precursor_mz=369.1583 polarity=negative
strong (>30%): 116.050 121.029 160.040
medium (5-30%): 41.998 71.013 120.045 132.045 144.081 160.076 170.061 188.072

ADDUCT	[M+Cl]-
CANDIDATE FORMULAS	C18H26N2O4 (-1.1 ppm), C13H26F4N2O3 (+2.8 ppm), C18H29ClF2O (+4.2 ppm), C11H23F5N6 (-4.6 ppm); 14 CHNOPSFCl formulas within 5 ppm
FORMULA	C18H26N2O4
FRAGMENTS	160.040 C9H6NO2-; 120.045 C7H6NO-; 116.050 C8H6N-; 71.013 C3H3O2-; 41.998 CNO-
GROUPS	carboxylic acid, amide, benzene ring
SMILES	CCCN(CCC)C(=O)C(CCC(=O)O)NC(=O)c1ccccc1
NAME	proglumide
INSTRUMENT	Orbitrap ID-X
COLLISION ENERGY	60% (normalized)
